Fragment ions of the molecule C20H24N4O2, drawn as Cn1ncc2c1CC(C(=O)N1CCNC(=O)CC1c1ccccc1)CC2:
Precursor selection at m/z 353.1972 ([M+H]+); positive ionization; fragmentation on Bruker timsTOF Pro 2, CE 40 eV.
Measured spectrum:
Product m/z|intensity
77.039|4
86.061|6
94.065|4
103.055|34
106.065|4
131.049|100
135.092|87
163.087|18
174.092|11
206.129|29
223.156|8
249.135|11
